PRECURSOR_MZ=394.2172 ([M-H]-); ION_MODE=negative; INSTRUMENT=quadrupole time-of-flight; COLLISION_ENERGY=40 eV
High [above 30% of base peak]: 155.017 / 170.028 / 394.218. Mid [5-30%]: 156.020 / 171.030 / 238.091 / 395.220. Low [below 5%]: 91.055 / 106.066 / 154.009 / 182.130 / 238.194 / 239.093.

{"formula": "C20H33N3O3S", "smiles": "CCN1CCC(NC(=O)C(CC(C)C)NS(=O)(=O)c2ccc(C)cc2)CC1"}
